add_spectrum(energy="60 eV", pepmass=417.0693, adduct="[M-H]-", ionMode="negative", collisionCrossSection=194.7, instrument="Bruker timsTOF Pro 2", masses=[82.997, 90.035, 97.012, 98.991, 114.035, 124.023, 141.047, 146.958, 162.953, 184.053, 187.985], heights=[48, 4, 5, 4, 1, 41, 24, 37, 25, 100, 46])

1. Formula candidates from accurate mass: C18H18N4O4S2 (-0.9 ppm), C31H11FO (-6.7 ppm), C18H18ClF3N2O2S (+8.6 ppm), C11H19FN4O10S (-9.6 ppm); 280 CHNOPSFCl formulas within 10 ppm
2. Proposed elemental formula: C18H18N4O4S2
3. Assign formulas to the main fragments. 187.985 C6H6NO2S2-; 184.053 C10H6N3O-; 146.958 C4H3O2S2-; 141.047 C9H5N2-; 82.997 C4H3S-
4. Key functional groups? amide, sulfonamide, benzene ring, morpholine, thiophene, pyrazole
5. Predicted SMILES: c1cc(NC(=O)c2sccc2S(=O)(=O)N2CCOCC2)cc(-c2ccn[nH]2)c1
